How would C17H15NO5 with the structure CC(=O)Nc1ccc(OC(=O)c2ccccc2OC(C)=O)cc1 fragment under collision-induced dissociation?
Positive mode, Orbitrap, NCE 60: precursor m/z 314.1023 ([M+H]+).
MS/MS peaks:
65.0384 | 42; 93.0333 | 21; 110.0599 | 292; 111.0440 | 27; 121.0283 | 1000; 152.0707 | 299
